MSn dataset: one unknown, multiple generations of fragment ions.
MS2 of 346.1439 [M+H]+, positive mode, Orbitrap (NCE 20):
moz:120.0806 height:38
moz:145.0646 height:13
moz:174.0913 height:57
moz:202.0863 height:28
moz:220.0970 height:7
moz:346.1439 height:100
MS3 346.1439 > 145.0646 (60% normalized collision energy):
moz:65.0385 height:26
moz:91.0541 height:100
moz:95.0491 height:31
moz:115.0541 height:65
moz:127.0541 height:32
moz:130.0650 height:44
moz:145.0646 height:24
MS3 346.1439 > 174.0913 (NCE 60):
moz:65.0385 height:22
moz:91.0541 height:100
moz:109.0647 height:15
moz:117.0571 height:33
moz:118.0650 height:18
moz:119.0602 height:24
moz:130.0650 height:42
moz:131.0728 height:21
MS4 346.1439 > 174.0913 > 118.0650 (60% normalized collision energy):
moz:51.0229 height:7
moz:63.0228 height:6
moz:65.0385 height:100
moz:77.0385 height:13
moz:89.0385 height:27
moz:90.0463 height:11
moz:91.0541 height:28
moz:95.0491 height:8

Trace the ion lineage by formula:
C22H20NO3+ -(C12H11NO2)-> C10H9O+
C22H20NO3+ -(C11H8O2)-> C11H12NO+ -(C3H4O)-> C8H8N+
formula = C22H19NO3
smiles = Cc1ccc(N2CC(C(=O)Oc3cccc4ccccc34)CC2=O)cc1
